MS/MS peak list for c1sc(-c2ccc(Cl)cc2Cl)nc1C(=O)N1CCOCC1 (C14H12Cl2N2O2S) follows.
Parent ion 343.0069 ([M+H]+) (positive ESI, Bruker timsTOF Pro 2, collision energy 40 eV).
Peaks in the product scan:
{"mz_array": [183.9720, 192.9754, 227.9442, 255.9391, 273.9496], "intensity_array": [17, 3, 40, 100, 6]}
